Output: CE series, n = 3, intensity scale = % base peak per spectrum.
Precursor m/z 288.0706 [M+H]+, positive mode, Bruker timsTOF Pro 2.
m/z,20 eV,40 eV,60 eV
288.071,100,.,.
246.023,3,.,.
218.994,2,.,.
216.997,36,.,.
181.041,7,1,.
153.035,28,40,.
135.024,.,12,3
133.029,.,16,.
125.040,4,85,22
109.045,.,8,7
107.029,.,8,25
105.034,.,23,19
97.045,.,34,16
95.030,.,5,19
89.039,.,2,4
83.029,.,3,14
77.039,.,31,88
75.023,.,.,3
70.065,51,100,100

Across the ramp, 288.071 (C12H15FNO4S+) is the base peak at the low end and 70.065 (C4H8N+) at the high end.
Formula	C12H14FNO4S
Smiles	Cc1cc(F)c(C(=O)O)cc1S(=O)(=O)N1CCCC1
